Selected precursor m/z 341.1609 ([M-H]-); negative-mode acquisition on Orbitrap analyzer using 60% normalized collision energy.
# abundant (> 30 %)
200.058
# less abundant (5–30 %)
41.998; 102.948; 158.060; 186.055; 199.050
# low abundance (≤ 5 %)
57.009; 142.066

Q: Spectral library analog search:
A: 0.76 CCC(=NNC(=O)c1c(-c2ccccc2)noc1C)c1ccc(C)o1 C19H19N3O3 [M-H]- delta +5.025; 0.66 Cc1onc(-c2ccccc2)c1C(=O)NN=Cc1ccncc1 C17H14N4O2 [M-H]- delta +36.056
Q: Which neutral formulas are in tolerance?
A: C13H22F4N4O2 (+0.8 ppm), C15H26ClF3N2O (-1.2 ppm), C18H22N4O3 (-3.0 ppm), C15H31FO3S2 (-4.9 ppm); 26 CHNOPSFCl formulas within 5 ppm
Q: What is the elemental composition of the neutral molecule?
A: C18H22N4O3
Q: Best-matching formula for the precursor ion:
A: C18H21N4O3-
Q: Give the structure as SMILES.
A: c1(-c2ccccc2)noc(C)c1C(=O)NNC(=O)NC1CCCCC1
